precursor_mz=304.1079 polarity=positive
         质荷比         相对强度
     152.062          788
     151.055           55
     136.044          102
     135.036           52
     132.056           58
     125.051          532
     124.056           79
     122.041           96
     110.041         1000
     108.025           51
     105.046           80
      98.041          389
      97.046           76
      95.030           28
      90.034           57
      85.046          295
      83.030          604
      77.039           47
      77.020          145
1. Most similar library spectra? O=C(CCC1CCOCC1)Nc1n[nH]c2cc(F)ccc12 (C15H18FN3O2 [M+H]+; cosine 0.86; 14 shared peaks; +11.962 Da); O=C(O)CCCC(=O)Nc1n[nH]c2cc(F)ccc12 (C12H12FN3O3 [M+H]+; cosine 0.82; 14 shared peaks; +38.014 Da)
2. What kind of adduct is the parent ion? [M+H]+
3. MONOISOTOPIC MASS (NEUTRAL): 303.0995
4. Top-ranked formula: C13H13F4N3O
5. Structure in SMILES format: CC(C)(CC(=O)Nc1n[nH]c2cc(F)ccc12)C(F)(F)F
6. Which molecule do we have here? 4,4,4-trifluoro-N-(6-fluoro-1H-indazol-3-yl)-3,3-dimethylbutanamide
7. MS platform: Bruker timsTOF Pro 2
8. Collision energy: 60 eV
9. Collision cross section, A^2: 162.4
